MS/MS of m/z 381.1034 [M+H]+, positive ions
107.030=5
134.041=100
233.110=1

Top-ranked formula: C16H17FN4O4S
Calculated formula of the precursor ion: C16H18FN4O4S+
Calculate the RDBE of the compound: 10
What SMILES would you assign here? Cc1noc(C2CN(S(=O)(=O)Cc3ccc(F)cc3C#N)CC(C)O2)n1
Instrument: Bruker timsTOF Pro 2
CE: 40 eV
Collision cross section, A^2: 178.9
